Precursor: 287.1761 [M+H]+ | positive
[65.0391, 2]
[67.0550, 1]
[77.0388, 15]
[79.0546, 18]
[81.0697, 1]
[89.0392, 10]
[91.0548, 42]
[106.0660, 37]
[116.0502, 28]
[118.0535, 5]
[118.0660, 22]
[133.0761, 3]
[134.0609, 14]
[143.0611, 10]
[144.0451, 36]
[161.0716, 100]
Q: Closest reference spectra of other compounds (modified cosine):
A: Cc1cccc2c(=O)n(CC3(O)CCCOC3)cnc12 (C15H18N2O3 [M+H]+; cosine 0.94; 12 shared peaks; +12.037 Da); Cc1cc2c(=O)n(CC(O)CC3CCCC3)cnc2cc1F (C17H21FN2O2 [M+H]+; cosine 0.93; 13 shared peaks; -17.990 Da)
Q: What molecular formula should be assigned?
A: C17H22N2O2
Q: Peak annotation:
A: 161.0716 C9H9N2O+, 144.0451 C9H6NO+, 143.0611 C9H7N2+, 79.0546 C6H7+, 77.0388 C6H5+
Q: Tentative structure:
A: Cc1ccc2ncn(CC(O)CC3CCCC3)c(=O)c2c1
Q: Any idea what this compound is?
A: 3-(3-cyclopentyl-2-hydroxypropyl)-6-methyl-3,4-dihydroquinazolin-4-one
Q: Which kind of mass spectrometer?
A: Bruker timsTOF Pro 2
Q: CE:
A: 60 eV
Q: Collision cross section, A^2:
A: 173.5
